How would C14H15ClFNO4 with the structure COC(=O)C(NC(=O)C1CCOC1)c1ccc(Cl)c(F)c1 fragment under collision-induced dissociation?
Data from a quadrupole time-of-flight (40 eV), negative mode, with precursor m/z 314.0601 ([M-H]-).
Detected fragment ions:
strong (>30%): 153.9868 [C7H2ClFN-] 166.9947 [C8H3ClFN-] 168.0027 [C8H4ClFN-] 209.0060
medium (5-30%): 108.9857 128.9918 [C6H3ClF-] 224.0287 [C11H8ClFNO-] 236.0300 [C12H8ClFNO-] 238.0454 [C12H10ClFNO-] 254.0386 [C12H10ClFNO2-] 282.0339 [C13H10ClFNO3-]
weak (<5%): 94.0308 120.0263 [C7H3FN-] 125.0401 181.9956 [C9H4ClFO-] 188.0526 [C11H7FNO-]
Collision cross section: 166.9
